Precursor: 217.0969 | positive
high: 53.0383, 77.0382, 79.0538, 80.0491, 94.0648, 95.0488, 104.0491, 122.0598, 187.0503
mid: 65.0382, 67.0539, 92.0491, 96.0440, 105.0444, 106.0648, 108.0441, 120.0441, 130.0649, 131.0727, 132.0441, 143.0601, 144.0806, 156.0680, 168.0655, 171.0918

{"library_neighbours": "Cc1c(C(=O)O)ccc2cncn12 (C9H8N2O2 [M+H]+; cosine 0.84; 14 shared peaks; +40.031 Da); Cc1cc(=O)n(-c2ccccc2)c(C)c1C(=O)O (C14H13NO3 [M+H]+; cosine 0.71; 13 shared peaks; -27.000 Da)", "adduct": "[M+H]+", "formula": "C12H12N2O2", "neutral_losses": "CH2O2 (formic acid (or H2O + CO)) to 171.0918", "smiles": "OC(=O)c1ccc2cnc(C3CC3)n2c1C", "instrument": "Orbitrap ID-X", "collision_energy": "60% (normalized)"}
